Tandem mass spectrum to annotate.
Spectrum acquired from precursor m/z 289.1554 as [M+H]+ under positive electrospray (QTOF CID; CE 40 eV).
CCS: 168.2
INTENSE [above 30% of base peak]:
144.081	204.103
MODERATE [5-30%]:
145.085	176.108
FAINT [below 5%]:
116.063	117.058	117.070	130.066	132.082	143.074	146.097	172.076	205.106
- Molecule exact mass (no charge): 288.1474
- Identify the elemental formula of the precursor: C16H21N2O3+
- Main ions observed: 204.103 C12H14NO2+, 176.108 C11H14NO+, 144.081 C10H10N+
- State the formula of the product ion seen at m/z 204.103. C12H14NO2+
- Going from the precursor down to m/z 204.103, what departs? C4H7NO
- What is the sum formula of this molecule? C16H20N2O3
- Sum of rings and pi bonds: 8
- Please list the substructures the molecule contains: ester, amide, methoxy, aniline nitrogen, benzene ring
- Structure, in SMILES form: COC(=O)C1CCN(CC(=O)NC2CC2)c2ccccc21
- State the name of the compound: methyl 1-[(cyclopropylcarbamoyl)methyl]-1,2,3,4-tetrahydroquinoline-4-carboxylate
